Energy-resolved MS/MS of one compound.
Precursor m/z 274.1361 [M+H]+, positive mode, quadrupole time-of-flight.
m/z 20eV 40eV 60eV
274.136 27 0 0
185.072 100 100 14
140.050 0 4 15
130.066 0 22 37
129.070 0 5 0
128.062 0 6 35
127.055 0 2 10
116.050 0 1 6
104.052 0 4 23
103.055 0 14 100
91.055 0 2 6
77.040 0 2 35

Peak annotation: 185.072 C11H9N2O+, 104.052 C4H7FNO+. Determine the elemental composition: C15H16FN3O. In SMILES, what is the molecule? Cc1c(-c2ccccc2)n[nH]c1C(=O)N1CC(CF)C1.
